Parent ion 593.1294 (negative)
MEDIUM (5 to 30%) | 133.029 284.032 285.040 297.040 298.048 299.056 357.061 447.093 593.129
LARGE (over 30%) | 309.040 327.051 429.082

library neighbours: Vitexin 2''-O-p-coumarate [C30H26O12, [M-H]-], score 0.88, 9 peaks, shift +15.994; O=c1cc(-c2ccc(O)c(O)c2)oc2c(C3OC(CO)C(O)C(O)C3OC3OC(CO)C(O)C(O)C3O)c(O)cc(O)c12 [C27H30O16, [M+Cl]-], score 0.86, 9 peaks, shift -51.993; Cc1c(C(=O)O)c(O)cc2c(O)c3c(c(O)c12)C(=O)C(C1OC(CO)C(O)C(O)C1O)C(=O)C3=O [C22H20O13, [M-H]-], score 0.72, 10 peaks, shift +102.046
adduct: [M-H]-
candidate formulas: C24H27FN6O7S2 (0.0 ppm), C21H29Cl2F5N6O2S (-0.5 ppm), C30H26O13 (-1.1 ppm), C20H27Cl2F2N10O3P (+2.8 ppm), C20H26ClF6N6O4P (+3.5 ppm); 477 CHNOPSFCl formulas within 5 ppm
formula: C30H26O13
smiles: C(=O)(C=Cc1ccc(O)cc1)OC1C(c2c(O)cc(O)c3c(=O)cc(-c4ccc(O)c(O)c4)oc23)OC(CO)C(O)C1O
name: Orientin-2''-O-p-trans-coumarate
main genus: Trigonella
instrument: Orbitrap ID-X
collision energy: merged NCE 20/30/60
